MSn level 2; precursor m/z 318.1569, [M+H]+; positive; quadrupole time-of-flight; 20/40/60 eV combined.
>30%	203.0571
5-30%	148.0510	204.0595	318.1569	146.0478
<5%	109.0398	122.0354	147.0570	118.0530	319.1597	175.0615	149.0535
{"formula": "C15H19N5O3", "smiles": "CCC1CN(C(=O)c2cnn(-c3ccc(=O)[nH]n3)c2C)CCO1"}
